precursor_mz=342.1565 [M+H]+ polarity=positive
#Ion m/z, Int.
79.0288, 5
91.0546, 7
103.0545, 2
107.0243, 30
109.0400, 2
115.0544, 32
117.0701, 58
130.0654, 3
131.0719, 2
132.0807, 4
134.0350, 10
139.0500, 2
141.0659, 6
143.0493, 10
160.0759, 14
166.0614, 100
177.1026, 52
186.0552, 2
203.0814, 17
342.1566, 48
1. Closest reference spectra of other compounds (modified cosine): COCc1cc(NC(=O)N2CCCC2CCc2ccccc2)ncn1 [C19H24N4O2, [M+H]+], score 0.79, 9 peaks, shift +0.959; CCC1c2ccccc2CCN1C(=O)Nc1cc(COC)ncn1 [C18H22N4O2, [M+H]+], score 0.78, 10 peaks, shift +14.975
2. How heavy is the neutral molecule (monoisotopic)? 341.1488
3. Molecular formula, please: C17H19N5O3
4. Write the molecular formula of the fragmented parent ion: C17H20N5O3+
5. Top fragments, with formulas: 203.0814 C11H11N2O2+, 177.1026 C10H13N2O+, 166.0614 C7H8N3O2+, 160.0759 C10H10NO+, 143.0493 C10H7O+, 117.0701 C9H9+, 115.0544 C9H7+, 107.0243 C5H3N2O+
6. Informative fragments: 91.0546 = benzyl/tropylium
7. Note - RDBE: 11
8. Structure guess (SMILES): c1(C(N)=O)cccc2c1CCN(C(=O)Nc1cc(COC)ncn1)C2
9. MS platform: Bruker timsTOF Pro 2
10. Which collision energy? stepped 20/40/60 eV
11. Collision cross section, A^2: 188.1
